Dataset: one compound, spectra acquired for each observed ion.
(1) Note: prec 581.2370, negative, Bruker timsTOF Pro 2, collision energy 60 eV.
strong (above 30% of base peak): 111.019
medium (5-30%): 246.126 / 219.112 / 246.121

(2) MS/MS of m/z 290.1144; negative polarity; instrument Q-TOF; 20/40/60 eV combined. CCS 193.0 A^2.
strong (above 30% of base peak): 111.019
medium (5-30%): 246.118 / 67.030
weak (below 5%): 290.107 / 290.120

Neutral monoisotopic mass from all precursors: 291.1221 from 581.2370 as [2M-H]-; 291.1217 from 290.1144 as [M-H]-.
1. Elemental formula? C14H17N3O4
2. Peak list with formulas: from the [M-H]- precursor, 67.030 C3H3N2-
3. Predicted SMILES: CC(C)c1ccoc1C(=O)NCCn1cnc(C(=O)O)c1
